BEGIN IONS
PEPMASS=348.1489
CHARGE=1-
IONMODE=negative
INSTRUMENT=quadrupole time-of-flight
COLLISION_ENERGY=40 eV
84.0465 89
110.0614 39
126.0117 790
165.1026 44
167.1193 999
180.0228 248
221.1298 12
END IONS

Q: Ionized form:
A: [M-H]-
Q: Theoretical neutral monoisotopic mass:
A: 349.1557
Q: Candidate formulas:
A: C10H26Cl2FN7O (+0.5 ppm), C13H27ClF3N3S (-1.3 ppm), C18H24ClN3O2 (+1.4 ppm), C12H25F2NO8 (+3.9 ppm), C12H26ClF2N3O4 (-5.2 ppm); 52 CHNOPSFCl formulas within 10 ppm
Q: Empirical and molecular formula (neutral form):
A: C18H24ClN3O2
Q: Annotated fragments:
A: 180.0228 C9H7ClNO-, 167.1193 C9H15N2O-, 165.1026 C9H13N2O-, 126.0117 C6H5ClN-, 84.0465 C4H6NO-
Q: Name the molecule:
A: N-(1-{2-[(4-chlorophenyl)carbamoyl]ethyl}piperidin-4-yl)cyclopropanecarboxamide
Q: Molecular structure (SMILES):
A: O=C(CCN1CCC(NC(=O)C2CC2)CC1)Nc1ccc(Cl)cc1
